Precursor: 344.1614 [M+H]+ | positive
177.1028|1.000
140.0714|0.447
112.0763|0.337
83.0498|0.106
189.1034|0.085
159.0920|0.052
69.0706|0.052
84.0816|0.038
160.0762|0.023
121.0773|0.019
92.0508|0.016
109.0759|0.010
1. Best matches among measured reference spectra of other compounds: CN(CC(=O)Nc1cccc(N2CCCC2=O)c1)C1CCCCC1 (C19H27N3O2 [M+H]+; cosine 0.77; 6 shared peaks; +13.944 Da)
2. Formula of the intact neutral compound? C18H21N3O4
3. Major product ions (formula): 189.1034 C11H13N2O+; 177.1028 C10H13N2O+; 159.0920 C10H11N2+; 140.0714 C7H10NO2+; 112.0763 C6H10NO+; 84.0816 C5H10N+; 83.0498 C5H7O+; 69.0706 C5H9+
4. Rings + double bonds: 10
5. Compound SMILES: CC1C(=O)N(CC(=O)Nc2cccc(N3CCCC3=O)c2)C(=O)C1C
6. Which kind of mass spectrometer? Bruker timsTOF Pro 2
7. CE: 40 eV
8. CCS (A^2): 182.8
